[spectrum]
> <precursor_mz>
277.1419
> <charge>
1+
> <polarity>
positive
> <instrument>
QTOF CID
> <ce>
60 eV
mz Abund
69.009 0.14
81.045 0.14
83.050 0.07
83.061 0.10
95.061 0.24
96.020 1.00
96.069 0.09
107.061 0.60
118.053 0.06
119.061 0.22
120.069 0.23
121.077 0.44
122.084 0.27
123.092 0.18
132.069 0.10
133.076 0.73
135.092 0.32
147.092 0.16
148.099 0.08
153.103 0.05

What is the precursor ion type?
[M+H]+
Composition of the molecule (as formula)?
C12H16N6O2
Elucidated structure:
Cn1ccnc1C1OCCC1CNC(=O)c1nc[nH]n1
